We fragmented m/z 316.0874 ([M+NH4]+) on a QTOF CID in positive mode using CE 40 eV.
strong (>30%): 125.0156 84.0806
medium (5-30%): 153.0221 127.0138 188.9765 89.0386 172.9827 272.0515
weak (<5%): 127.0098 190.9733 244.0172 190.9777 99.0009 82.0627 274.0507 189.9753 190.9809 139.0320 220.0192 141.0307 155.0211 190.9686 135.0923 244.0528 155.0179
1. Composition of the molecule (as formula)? C13H15ClN2O2S
2. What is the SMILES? Cc1ccc(Cl)c(S(=O)(=O)N(C)C2(C#N)CCC2)c1
